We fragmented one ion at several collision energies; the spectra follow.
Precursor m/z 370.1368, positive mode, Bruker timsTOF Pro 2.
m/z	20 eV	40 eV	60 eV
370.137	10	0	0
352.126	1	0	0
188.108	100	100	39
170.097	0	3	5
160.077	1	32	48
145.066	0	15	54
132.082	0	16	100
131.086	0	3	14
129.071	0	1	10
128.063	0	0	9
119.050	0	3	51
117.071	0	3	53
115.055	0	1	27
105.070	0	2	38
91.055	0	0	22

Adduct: [M+H]+
Fragments: 91.055 C7H7+
Formula: C20H17F2N3O2
Smiles: C1CC2(CN1Cc1nc(-c3ccc(F)c(F)c3)no1)OCc1ccccc12
